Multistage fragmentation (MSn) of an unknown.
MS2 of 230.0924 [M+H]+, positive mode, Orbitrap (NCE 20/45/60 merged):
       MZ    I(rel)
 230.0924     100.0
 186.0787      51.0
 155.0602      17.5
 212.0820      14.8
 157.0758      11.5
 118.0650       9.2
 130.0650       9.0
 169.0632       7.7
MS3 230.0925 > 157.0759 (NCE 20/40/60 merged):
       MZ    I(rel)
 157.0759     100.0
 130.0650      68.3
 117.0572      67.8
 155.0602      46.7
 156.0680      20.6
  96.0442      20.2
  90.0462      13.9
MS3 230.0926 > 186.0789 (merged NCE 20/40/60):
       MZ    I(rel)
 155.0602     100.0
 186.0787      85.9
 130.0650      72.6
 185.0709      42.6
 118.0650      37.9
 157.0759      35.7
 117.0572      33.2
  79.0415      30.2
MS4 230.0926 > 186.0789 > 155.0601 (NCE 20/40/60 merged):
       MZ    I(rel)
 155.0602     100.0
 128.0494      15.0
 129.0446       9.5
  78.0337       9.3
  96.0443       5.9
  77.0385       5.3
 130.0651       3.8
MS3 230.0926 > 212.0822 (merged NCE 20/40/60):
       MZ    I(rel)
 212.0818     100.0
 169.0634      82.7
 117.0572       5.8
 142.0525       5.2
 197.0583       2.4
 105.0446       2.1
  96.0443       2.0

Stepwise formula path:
C12H12N3O2+ -(C2H3NO2)-> C10H9N2+
C12H12N3O2+ -(CH2NO)-> C11H10N2O+ -(CH3O)-> C10H7N2+
C12H12N3O2+ -(H2O)-> C12H10N3O+
{"formula": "C12H11N3O2", "class": "Pyridines and derivatives", "name": "(E)-4-Methoxy(2,2'-bipyridine)-6-carboxaldehyde oxime", "smiles": "c1ccnc(-c2cc(OC)cc(C=NO)n2)c1"}
